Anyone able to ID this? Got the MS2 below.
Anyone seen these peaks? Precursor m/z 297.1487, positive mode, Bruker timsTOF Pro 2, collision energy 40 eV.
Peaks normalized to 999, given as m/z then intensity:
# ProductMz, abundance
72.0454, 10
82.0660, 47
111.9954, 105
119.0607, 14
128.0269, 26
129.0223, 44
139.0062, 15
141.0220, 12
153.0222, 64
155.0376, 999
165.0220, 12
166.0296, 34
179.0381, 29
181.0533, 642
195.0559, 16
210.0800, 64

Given [M+H]+, one obtains M = 297.1487 - 1.0073 = 296.1414 Da.
formula_candidates=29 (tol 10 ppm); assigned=C14H21ClN4O; error=+3.5 ppm; rdbe=6
Fragment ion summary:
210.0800 C10H13ClN3+, loss of C4H9NO
181.0533 C9H10ClN2+, loss of C5H12N2O
155.0376 C7H8ClN2+, loss of C7H14N2O
153.0222 C7H6ClN2+, loss of C7H16N2O
129.0223 C5H6ClN2+, loss of C9H16N2O
111.9954 C5H3ClN+, loss of C9H19N3O
82.0660 C5H8N+, loss of C9H14ClN3O
Each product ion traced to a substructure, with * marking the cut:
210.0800 *CN1CCN(c2cc(Cl)ccn2)CC1
181.0533 *CCN(CC*)c1cc(Cl)ccn1
129.0223 *N(*)c1cc(Cl)ccn1
111.9954 *c1cc(Cl)ccn1
We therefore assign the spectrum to CCCNC(=O)CN1CCN(c2cc(Cl)ccn2)CC1, a compound of formula C14H21ClN4O.
